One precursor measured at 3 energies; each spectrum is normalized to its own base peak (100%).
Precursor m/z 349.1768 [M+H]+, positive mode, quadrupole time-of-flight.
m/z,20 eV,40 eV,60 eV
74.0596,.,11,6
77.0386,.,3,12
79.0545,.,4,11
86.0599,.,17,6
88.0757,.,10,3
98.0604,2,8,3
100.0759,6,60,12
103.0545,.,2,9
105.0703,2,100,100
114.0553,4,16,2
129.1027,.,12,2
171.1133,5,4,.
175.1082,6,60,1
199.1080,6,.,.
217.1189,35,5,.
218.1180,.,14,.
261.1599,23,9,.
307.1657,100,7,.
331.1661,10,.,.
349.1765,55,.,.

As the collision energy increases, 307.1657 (C16H23N2O4+) gives way to 105.0703 (C8H9+) as the dominant ion.
{"fragments": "307.1657 C16H23N2O4+; 261.1599 C15H21N2O2+; 218.1180 C13H16NO2+; 217.1189 C9H17N2O4+; 175.1082 C7H15N2O3+; 129.1027 C6H13N2O+; 114.0553 C5H8NO2+; 105.0703 C8H9+", "formula": "C18H24N2O5", "smiles": "CC(=O)N(CC(=O)O)CC1CN(C(=O)Cc2ccccc2C)CCO1"}
